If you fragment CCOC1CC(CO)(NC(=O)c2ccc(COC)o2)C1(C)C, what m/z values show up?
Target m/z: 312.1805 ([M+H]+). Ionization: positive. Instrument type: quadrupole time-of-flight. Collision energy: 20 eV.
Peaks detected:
mass/charge    I %
83.087         7
93.071         14
95.087         3
110.097        16
111.045        6
111.081        46
124.040        34
139.040        100
139.112        3
156.066        79
166.050        2
188.107        4
198.077        26
205.123        7
206.119        2
216.103        11
248.129        85
266.139        20
312.181        70
